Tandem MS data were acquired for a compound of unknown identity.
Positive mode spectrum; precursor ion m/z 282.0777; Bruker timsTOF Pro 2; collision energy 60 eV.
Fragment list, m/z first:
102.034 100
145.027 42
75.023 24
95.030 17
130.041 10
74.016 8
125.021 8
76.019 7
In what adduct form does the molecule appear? [M+H]+. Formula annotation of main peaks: 145.027 C7H4F3+; 75.023 C6H3+; 74.016 C6H2+. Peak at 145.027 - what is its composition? C7H4F3+. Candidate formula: C11H14F3NO2S. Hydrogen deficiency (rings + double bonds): 4. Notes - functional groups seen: sulfonamide; benzene ring; trifluoromethyl. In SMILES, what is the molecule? N(CC(C)C)S(=O)(=O)c1ccccc1C(F)(F)F.
